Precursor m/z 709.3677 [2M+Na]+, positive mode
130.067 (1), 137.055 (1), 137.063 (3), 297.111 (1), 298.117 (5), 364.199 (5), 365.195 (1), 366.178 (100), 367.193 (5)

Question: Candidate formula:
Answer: C19H25N3O3
Question: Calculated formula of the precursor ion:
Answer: C38H50N6NaO6+
Question: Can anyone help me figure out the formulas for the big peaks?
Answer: 366.178 C19H25N3NaO3+; 298.117 C14H17N3NaO3+
Question: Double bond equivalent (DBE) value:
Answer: 9
Question: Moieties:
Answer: amide; methoxy; benzene ring; pyrazole
Question: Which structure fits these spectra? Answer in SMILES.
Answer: COc1cc(CNC(=O)Cn2cc(C)cn2)ccc1OC1CCCC1
Question: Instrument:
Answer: Bruker timsTOF Pro 2
Question: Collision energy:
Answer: 60 eV
Question: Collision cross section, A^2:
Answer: 268.4
